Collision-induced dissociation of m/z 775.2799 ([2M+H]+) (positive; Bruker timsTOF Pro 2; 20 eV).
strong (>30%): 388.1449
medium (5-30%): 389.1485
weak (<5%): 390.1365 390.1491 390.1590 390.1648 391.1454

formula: C18H21N5O3S
